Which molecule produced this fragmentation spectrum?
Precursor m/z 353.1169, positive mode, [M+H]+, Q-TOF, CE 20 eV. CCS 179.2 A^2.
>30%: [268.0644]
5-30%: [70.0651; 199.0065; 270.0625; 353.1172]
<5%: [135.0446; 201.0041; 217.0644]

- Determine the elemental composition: C16H20N2O5S
- Identify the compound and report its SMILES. C=CCNC(=O)C1CCCN1S(=O)(=O)c1ccc2c(c1)OCCO2
